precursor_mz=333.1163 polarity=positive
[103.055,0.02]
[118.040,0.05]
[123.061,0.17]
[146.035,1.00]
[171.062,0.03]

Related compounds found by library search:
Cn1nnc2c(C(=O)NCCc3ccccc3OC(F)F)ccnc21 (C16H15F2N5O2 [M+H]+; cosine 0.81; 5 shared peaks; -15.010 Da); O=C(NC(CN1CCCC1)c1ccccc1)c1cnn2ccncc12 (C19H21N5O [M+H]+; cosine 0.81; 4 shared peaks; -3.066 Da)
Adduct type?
[M+H]+
Which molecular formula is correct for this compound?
C16H14F2N4O2
MS2 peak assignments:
146.035 C7H4N3O+; 123.061 C8H8F+; 118.040 C6H4N3+
Connectivity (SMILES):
Cc1ccc(OC(F)F)c(CNC(=O)c2cnn3cccnc23)c1
Instrument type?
Bruker timsTOF Pro 2
Energy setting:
40 eV
CCS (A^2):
253.3
